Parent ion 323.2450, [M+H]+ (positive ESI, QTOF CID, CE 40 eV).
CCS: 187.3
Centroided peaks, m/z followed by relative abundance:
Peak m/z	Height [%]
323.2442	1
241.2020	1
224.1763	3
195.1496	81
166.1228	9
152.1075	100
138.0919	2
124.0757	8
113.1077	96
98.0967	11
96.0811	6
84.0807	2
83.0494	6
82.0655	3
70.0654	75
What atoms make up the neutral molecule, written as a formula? C17H30N4O2
Proposed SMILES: CN1CCN(C(=O)CN2CCC(NC(=O)C3CCC3)CC2)CC1
What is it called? N-{1-[2-(4-methylpiperazin-1-yl)-2-oxoethyl]piperidin-4-yl}cyclobutanecarboxamide
